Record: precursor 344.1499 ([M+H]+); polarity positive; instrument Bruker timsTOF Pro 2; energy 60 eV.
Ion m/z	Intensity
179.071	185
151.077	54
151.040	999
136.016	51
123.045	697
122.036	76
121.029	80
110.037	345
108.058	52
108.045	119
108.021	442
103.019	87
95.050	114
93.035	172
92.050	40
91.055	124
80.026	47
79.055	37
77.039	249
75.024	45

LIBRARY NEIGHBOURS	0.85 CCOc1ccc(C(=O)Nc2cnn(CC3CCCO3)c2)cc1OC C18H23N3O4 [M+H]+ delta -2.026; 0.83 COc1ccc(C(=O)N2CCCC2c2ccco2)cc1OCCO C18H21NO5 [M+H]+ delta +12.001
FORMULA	C19H21NO5
FRAGMENTS	151.040 C8H7O3+; 123.045 C7H7O2+; 77.039 C6H5+
DIAGNOSTIC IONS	77.039 = phenyl
GROUPS	ester; amide; methoxy; benzene ring
NAME	ethyl 4-(3-ethoxy-4-methoxybenzamido)benzoate
SMILES	c1c(C(=O)Nc2ccc(C(=O)OCC)cc2)ccc(OC)c1OCC
